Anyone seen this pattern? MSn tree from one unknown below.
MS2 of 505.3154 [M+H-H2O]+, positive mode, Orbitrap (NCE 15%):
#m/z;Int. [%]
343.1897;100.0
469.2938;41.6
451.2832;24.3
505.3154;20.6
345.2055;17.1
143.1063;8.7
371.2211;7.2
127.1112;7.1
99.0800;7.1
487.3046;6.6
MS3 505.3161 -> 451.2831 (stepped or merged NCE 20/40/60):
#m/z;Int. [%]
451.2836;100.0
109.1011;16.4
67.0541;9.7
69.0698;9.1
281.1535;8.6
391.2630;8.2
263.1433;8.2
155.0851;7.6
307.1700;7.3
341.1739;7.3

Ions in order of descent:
C29H45O7+ -(H6O3)-> C29H39O4+
1. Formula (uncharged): C29H46O8
2. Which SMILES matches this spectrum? CC(=O)OC1CC2(C)C(CC1O)C(=O)C=C1C2CCC2(C)C(C(C)(O)C(O)CCC(C)(C)O)CCC12O
3. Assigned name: 2-O-Acetyl-20-hydroxyecdysone
